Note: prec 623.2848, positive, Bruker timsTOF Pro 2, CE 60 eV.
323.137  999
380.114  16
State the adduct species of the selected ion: [2M+Na]+. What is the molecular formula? C17H20N2O3. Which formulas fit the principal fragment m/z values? 323.137 C17H20N2NaO3+. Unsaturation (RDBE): 9.
